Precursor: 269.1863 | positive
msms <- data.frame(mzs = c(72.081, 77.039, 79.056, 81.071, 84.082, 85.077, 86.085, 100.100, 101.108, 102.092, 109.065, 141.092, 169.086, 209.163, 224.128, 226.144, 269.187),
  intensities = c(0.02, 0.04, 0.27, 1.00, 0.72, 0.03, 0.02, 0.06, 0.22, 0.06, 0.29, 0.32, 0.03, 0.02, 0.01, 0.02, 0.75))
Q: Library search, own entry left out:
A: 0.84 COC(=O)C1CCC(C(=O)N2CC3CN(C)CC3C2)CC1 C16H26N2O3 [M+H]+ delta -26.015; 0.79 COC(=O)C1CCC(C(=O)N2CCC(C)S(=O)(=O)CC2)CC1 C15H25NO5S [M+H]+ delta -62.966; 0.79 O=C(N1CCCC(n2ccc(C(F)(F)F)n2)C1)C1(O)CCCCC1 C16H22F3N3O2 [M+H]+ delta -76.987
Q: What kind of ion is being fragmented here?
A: [M+H]+
Q: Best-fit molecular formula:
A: C14H24N2O3
Q: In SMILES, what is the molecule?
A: C1CC(C(=O)N2CC(N(C)C)C2)CCC1C(=O)OC
Q: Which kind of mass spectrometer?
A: Bruker timsTOF Pro 2
Q: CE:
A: stepped 20/40/60 eV
Q: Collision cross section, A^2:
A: 169.4
